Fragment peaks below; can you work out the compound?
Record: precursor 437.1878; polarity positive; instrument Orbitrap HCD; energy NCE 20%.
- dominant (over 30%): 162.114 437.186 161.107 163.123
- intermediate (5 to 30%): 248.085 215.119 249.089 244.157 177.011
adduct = [M]+
formula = C23H27N5O2S
smiles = Cc1nsc2ncc(C(=O)NC(CCC)C(=O)Nc3cccc(N4CCCC4)c3)cc12
